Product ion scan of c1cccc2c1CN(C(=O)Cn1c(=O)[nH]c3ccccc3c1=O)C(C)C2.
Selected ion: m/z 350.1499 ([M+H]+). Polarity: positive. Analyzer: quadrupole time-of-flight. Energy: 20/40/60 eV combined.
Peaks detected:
30-100%	146.0244 [C8H4NO2+], 148.1127 [C10H14N+], 175.0508 [C9H7N2O2+]
5-30%	90.0343, 203.0458 [C10H7N2O3+], 350.1506 [C20H20N3O3+]
0-5%	131.0863 [C10H11+]
